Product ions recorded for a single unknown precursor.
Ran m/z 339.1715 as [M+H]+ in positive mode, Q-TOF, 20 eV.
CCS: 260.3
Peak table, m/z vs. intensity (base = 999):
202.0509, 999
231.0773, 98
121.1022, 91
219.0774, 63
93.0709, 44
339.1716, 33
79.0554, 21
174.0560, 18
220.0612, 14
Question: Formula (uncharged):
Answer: C20H22N2O3
Question: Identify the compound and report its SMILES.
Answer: COc1ccc(-c2ocnc2C(=O)N2CC3(CCC3)C2C2CC2)cc1
